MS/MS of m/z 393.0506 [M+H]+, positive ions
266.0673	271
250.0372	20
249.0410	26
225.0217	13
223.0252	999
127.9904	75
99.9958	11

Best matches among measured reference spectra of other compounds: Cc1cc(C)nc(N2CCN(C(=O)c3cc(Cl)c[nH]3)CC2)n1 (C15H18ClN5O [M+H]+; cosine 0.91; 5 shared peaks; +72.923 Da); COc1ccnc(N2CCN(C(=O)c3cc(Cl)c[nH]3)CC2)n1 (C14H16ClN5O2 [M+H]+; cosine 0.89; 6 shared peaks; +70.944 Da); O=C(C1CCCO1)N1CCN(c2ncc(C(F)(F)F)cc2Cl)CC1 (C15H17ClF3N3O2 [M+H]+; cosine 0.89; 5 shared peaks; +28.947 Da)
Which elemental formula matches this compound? C15H13Cl2F3N4O
Best-matching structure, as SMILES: O=C(c1cc(Cl)c[nH]1)N1CCN(c2ncc(C(F)(F)F)cc2Cl)CC1
Instrument: Bruker timsTOF Pro 2
Energy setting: 40 eV
CCS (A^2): 181.2
